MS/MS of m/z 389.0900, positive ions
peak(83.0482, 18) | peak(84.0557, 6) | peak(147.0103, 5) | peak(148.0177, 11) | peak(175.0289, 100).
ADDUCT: [M+H]+
NEUTRAL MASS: 388.0817
CANDIDATE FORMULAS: C15H15F3N4O3S (+2.6 ppm), C18H18ClN4O2P (-7.4 ppm), C16H18ClF5O3 (-9.6 ppm); 191 CHNOPSFCl formulas within 10 ppm
FORMULA: C15H15F3N4O3S
FRAGMENTS: 148.0177 C3H6N3O2S+, 84.0557 C3H6N3+
SMILES: Cn1nncc1S(=O)(=O)N1CC=C(c2cccc(OC(F)(F)F)c2)CC1
INSTRUMENT: Bruker timsTOF Pro 2
COLLISION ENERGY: 40 eV
CCS: 182.5
